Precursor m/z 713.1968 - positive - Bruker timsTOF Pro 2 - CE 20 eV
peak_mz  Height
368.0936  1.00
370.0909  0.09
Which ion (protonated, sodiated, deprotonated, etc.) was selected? [2M+Na]+. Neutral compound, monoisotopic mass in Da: 345.1035. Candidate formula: C18H19NO4S. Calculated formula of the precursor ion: C36H38N2NaO8S2+. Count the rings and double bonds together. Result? 10.
